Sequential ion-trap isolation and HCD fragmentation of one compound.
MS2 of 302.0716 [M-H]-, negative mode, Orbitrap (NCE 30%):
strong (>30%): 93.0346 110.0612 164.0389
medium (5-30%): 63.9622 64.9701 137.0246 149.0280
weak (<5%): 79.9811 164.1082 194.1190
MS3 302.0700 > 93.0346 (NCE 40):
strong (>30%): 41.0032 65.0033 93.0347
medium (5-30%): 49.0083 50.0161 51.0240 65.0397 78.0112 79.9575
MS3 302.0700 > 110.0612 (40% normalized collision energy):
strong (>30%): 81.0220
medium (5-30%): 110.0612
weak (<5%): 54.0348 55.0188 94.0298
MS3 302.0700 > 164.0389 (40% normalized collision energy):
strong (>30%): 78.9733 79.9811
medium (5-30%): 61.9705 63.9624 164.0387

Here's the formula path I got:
C12H16NO6S- -(C6H11NO5S)-> C6H5O-
C12H16NO6S- -(C6H8O5S)-> C6H8NO-
C12H16NO6S- -(C7H6O3)-> C5H10NO3S-
{"formula": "C12H17NO6S", "smiles": "Cc1oc(CNS(=O)(=O)CC2CCCO2)cc1C(=O)O"}
